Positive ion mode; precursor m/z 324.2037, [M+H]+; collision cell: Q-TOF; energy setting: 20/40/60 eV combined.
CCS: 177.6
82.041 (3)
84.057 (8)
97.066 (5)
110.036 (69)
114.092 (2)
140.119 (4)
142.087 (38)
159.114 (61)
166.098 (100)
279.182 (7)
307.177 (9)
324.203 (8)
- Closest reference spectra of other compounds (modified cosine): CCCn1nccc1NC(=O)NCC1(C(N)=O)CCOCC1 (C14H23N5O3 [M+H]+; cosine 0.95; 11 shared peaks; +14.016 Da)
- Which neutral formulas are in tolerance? C15H25N5O3 (+2.1 ppm), C13H30N3O4P (-3.0 ppm), C14H29NO7 (+6.3 ppm), C10H23F2N9O (-9.1 ppm); 15 CHNOPSFCl formulas within 10 ppm
- Molecular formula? C15H25N5O3
- Exercise: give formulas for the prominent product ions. 166.098 C8H12N3O+; 159.114 C7H15N2O2+; 110.036 C4H4N3O+
- Give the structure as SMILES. CC(C)Cn1nccc1NC(=O)NCC1(C(N)=O)CCOCC1
